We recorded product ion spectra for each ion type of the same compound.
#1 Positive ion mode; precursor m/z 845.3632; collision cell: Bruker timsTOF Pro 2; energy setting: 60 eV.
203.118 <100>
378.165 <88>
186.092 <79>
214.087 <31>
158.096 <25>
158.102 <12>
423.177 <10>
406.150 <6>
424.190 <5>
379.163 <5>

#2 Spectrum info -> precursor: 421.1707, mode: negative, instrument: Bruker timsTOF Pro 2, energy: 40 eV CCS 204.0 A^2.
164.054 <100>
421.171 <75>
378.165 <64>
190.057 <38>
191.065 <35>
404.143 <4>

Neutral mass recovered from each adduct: 422.1780 from 845.3632 as [2M+H]+, 422.1780 from 421.1707 as [M-H]-.
MolecularFormula: C23H26N4O2S. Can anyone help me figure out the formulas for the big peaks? from the [2M+H]+ precursor, 378.165 C22H24N3OS+; 203.118 C12H15N2O+; 186.092 C12H12NO+; 158.096 C11H12N+. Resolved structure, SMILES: CC1CC(C(N)=O)c2ccccc2N1CC(=O)Nc1sc2c(c1C#N)CCCCC2.
